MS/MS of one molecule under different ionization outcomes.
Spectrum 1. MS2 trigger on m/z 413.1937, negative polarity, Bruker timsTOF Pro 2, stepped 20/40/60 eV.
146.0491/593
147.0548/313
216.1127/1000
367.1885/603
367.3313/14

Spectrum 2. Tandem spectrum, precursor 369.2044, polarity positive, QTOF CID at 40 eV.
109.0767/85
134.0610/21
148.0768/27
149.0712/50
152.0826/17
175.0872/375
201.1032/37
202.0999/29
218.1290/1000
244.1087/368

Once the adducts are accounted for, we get 368.1955 from 413.1937 as [M+HCOO]-, 368.1971 from 369.2044 as [M+H]+.
Formula: C19H24N6O2
Fragments: from the [M+H]+ precursor, 244.1087 C13H14N3O2+, 218.1290 C12H16N3O+, 175.0872 C10H11N2O+, 149.0712 C8H9N2O+, 109.0767 C6H9N2+
Smiles: N1(C(=O)NCCc2cnn(C)c2)CCN(c2nc3cc(C)ccc3o2)CC1
Name: 4-(5-methyl-1,3-benzoxazol-2-yl)-N-[2-(1-methyl-1H-pyrazol-4-yl)ethyl]piperazine-1-carboxamide
